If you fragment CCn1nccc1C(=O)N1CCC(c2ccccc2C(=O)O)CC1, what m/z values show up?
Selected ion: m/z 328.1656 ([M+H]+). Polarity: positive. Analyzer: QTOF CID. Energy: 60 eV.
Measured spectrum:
95.025 999
115.055 68
117.070 100
127.055 42
128.063 223
141.071 32
143.087 159
170.098 38
